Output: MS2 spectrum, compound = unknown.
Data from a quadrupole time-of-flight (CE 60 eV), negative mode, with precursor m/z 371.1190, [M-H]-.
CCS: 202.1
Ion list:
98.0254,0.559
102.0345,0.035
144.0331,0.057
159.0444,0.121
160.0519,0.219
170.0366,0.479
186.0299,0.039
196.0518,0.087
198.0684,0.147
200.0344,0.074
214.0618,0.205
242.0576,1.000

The [M-H]- assignment implies a neutral mass of 371.1190 + 1.0073 = 372.1263 Da.
Accurate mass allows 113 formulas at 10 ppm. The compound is C18H20N4O3S (+1.8 ppm, 11 rings plus double bonds).
Which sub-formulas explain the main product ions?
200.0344 C11H6NO3-, loss of C7H13N3S
159.0444 C10H7O2-, loss of C8H12N4OS
144.0331 C8H4N2O-, loss of C10H15N2O2S
102.0345 C7H4N-, loss of C11H15N3O3S
98.0254 C4H4NO2-, loss of C14H15N3OS
Fragment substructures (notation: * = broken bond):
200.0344 *C(=O)c1cccc(N2C(=O)CCC2=O)c1
98.0254 *N1C(=O)CCC1=O
Identity: 3-(2,5-dioxopyrrolidin-1-yl)-N-[5-(pentan-3-yl)-1,3,4-thiadiazol-2-yl]benzamide, C18H20N4O3S, structure CCC(CC)c1nnc(NC(=O)c2cccc(N3C(=O)CCC3=O)c2)s1.
